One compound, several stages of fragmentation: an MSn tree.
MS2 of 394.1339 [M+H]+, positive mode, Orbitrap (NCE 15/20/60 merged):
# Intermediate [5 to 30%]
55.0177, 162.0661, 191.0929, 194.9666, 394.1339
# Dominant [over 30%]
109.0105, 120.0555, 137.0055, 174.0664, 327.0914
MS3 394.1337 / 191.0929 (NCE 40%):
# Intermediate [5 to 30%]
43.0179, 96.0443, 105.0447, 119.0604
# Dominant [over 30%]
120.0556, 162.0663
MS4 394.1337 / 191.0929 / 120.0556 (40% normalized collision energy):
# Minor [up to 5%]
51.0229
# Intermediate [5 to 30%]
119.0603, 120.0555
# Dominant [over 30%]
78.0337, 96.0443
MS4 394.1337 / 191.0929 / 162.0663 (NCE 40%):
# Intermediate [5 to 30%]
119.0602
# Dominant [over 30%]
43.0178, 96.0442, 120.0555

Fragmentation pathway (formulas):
C20H20N5O2S+, minus C11H9NOS gives C9H11N4O+, minus C3H5NO gives C6H6N3+
C20H20N5O2S+, minus C11H9NOS gives C9H11N4O+, minus CH3N gives C8H8N3O+
{"formula": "C20H19N5O2S", "smiles": "O=C(CC(c1ccsc1)n1cccc1)NCCc1nc(-c2ccccn2)no1"}
